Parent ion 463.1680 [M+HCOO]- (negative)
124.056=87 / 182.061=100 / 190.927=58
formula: C25H23FN2O3
fragments: 182.061 C12H8NO-
instrument: Orbitrap ID-X
collision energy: NCE 20
